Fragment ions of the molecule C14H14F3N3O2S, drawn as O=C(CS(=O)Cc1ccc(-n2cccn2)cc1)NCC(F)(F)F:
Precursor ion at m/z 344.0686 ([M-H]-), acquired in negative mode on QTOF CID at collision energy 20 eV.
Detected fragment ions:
294.087	400
254.073	40
203.029	273	C10H7N2OS-
201.049	358	C11H9N2S-
186.991	33
140.033	500	C4H5F3NO-
120.027	999	C4H4F2NO-
100.020	79	C4H3FNO-
80.015	67
CCS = 177.5
